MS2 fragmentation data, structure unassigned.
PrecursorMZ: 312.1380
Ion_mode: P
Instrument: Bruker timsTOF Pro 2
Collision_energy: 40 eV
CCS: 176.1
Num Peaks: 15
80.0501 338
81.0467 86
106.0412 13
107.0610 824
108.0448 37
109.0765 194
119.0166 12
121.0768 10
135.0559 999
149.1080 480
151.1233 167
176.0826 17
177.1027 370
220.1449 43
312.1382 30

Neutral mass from [M+H]+: 312.1380 - 1.0073 = 311.1307 Da.
Q: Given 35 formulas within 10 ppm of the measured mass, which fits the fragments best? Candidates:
C12H15F2N7O +0.4 ppm, 100%
C14H21N3O3S +1.2 ppm, 100%
C9H16F3N7O2 -3.3 ppm, 100%
C15H22NO4P +6.7 ppm, 100%
C12H18FN7S -6.8 ppm, 100%
Fragments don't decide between C14H21N3O3S and C12H15F2N7O here. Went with C14H21N3O3S (+1.2 ppm, RDBE 6).
Can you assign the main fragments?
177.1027 C10H13N2O+, loss of C4H9NO2S
149.1080 C9H13N2+, loss of C5H9NO3S
135.0559 C7H7N2O+, loss of C7H15NO2S
107.0610 C6H7N2+, loss of C8H15NO3S
80.0501 C5H6N+, loss of C9H16N2O3S
These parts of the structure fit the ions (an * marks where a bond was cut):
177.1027 *C(=O)c1cnn(CCC)c1C1CC1
149.1080 *c1cnn(CCC)c1C1CC1
Here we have 5-cyclopropyl-N-(1,1-dioxo-1lambda6-thiolan-3-yl)-1-propyl-1H-pyrazole-4-carboxamide, C14H21N3O3S, whose SMILES is CCCn1ncc(C(=O)NC2CCS(=O)(=O)C2)c1C1CC1.
